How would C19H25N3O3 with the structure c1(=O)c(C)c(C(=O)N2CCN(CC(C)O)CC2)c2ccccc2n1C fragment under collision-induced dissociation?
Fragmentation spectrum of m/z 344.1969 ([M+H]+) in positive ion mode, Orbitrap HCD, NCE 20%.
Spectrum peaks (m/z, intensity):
ProductMz	Height	Ion
127.1230	0.056	C7H15N2+
172.0760	0.033	C11H10NO+
200.0709	0.274	C12H10NO2+
243.1132	0.030	C14H15N2O2+
269.1291	0.043	C16H17N2O2+
301.1553	0.054	C17H21N2O3+
326.1868	0.047	C19H24N3O2+
344.1970	1.000	C19H26N3O3+
